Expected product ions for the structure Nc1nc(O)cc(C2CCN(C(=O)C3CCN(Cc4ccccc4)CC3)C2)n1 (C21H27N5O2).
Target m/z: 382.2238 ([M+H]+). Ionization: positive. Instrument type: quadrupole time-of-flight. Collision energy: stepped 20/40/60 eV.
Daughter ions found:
{"mass_to_charge": [91.0548,152.0828,174.1287,181.1099,202.1236,382.2249],
 "rel_int": [47,3,6,2,51,100]}
